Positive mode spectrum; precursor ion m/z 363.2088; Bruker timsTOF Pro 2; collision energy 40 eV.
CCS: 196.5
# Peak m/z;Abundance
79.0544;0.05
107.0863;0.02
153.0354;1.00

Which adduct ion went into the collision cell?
[M+H]+
What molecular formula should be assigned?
C20H27FN2O3
Interpreted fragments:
153.0354 C8H6FO2+; 79.0544 C6H7+
Write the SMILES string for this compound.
O=C(c1ccc(OC)cc1F)N1CCN(C(=O)CCC2CCCC2)CC1
